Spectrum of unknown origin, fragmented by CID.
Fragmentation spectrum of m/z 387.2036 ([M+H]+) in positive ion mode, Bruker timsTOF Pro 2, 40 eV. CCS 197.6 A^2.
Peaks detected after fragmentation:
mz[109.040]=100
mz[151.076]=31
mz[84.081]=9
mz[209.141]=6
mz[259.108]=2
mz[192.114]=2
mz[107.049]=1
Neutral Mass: 386.1954
Precursor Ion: C20H27N4O4+
Diagnostic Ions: 84.081 = tetrahydropyridinium (piperidine type)
Formula: C20H26N4O4
Smiles: c1(CC(=O)N2CCC(NC(=O)c3cnn(C)c3)CC2)ccc(OC)c(OC)c1
